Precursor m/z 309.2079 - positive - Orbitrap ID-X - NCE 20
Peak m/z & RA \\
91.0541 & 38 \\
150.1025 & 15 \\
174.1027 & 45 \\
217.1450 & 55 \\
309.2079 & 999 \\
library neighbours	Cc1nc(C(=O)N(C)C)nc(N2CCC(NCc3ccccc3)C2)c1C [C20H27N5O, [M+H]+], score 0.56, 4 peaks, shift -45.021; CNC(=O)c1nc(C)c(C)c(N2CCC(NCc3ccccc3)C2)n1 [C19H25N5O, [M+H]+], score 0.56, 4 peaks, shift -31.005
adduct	[M+H]+
neutral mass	308.2001
candidate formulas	C16H33FS2 (-0.5 ppm), C19H24N4 (+1.7 ppm), C15H29FO5 (+2.3 ppm), C15H32O4S (-4.9 ppm); 8 CHNOPSFCl formulas within 5 ppm
formula	C19H24N4
rdbe	10
smiles	Cc1cc(C)nc(N2CC3CN(Cc4ccccc4)CC3C2)n1
